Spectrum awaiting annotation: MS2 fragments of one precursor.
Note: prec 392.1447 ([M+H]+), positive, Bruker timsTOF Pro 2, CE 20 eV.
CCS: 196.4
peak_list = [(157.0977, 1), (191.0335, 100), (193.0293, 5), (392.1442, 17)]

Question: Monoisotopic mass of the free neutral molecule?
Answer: 391.1366
Question: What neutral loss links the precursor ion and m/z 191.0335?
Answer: C8H15N3O3
Question: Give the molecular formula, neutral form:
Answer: C19H22FN3O3S
Question: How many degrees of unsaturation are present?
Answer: 10
Question: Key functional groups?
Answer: amide, tertiary amine, benzene ring, pyrrolidine, thiophene, aryl fluoride
Question: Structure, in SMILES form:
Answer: NC(=O)COC1CCN(CC(=O)NC(c2ccc(F)cc2)c2cccs2)C1
Question: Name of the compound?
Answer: 2-[3-(carbamoylmethoxy)pyrrolidin-1-yl]-N-[(4-fluorophenyl)(thiophen-2-yl)methyl]acetamide
